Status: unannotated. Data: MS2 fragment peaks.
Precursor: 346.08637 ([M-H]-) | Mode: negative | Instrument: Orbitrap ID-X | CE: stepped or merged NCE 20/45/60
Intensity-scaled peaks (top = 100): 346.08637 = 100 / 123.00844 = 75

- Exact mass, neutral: 347.0940
- Looking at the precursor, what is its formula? C16H16N3O4S-
- Molecular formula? C16H17N3O4S
- What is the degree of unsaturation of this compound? 10
- What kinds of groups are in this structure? sulfonamide, benzene ring, pyridine, pyrrolidine
- Write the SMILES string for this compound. O=S(=O)(Nc1ccc(N2CCCC2)nc1)c1cccc2c1OCO2
